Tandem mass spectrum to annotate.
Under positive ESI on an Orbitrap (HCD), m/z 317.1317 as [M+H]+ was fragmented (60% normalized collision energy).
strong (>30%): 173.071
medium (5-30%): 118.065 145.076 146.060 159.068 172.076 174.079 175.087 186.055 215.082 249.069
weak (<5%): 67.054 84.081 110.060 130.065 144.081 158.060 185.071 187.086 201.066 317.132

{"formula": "C17H20N2O2S", "smiles": "O=C(CSC1CCCC1)NCc1ccnc(-c2ccco2)c1"}
